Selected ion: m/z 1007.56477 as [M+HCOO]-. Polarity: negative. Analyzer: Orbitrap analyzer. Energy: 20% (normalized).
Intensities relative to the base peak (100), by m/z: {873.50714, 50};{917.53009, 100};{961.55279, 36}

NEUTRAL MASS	962.5661
PRECURSOR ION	C44H75N14O13-
FRAGMENTS	917.53009 C41H69N14O10-, 873.50714 C39H65N14O9-
FORMULA	C43H74N14O11
RDBE	14
GROUPS	amide; lactam; alcohol; primary amine; benzene ring
NAME	PMBN
SMILES	CC(C)CC1NC(=O)C(Cc2ccccc2)NC(=O)C(CCN)NC(=O)C(NC(=O)C(CCN)NC(=O)C(N)C(C)O)CCNC(=O)C(C(C)O)NC(=O)C(CCN)NC(=O)C(CCN)NC1=O
